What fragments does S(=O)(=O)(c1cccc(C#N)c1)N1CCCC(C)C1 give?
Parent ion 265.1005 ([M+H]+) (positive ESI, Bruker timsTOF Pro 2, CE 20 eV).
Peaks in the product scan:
99.104:100[C6H13N+] 265.101:86[C13H17N2O2S+] 84.081:70[C5H10N+] 98.097:41[C6H12N+] 195.023:39[C8H7N2O2S+] 165.997:18[C7H4NO2S+] 83.086:12[C6H11+] 70.065:5[C4H8N+]
